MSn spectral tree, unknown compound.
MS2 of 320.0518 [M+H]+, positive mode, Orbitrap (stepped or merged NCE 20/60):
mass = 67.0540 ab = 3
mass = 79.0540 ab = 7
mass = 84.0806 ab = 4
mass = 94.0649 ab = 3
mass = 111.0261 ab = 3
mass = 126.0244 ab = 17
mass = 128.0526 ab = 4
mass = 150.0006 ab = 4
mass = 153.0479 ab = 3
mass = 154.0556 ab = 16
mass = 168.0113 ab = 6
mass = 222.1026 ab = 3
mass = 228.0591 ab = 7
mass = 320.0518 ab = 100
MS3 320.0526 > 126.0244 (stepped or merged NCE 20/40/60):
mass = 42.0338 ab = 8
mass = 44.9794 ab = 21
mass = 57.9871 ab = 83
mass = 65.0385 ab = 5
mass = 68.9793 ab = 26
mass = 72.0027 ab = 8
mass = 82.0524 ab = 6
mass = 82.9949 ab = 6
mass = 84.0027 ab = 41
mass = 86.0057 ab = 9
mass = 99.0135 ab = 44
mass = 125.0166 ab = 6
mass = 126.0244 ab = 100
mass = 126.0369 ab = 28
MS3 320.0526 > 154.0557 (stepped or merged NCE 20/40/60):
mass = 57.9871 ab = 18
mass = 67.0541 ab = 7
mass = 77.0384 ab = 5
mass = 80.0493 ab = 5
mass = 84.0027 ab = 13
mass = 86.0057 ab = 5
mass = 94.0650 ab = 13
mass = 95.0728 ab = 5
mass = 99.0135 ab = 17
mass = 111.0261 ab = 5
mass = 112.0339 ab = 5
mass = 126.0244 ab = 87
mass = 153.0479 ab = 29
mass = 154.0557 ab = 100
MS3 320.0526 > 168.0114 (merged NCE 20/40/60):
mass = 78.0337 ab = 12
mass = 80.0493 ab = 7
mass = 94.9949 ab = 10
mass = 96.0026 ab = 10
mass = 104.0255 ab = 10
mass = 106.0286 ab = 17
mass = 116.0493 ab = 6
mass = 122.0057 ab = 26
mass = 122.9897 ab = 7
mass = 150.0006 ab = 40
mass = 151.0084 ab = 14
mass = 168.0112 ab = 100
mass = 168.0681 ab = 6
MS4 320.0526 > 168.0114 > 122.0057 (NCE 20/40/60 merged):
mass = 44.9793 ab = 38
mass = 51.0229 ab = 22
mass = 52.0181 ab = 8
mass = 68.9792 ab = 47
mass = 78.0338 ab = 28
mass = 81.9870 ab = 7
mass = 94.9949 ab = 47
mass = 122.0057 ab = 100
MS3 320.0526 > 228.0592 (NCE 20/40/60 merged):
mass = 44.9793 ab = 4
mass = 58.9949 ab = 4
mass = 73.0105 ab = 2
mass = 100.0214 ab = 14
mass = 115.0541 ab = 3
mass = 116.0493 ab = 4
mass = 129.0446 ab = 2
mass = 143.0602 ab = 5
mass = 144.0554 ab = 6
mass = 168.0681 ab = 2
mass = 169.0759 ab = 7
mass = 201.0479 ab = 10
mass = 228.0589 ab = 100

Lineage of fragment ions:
C14H14N3O2S2+ -(C9H8NO2S)-> C5H6N2S+
C14H14N3O2S2+ -(C7H4NO2S)-> C7H10N2S+
C14H14N3O2S2+ -(C7H8N2S)-> C7H6NO2S+ -(CH2O2)-> C6H4NS+
C14H14N3O2S2+ -(C2H4O2S)-> C12H10N3S+
- What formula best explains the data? C14H13N3O2S2
- SMILES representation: O=S1(=O)N=C(Nc2nc3c(s2)CCCC3)c2ccccc21
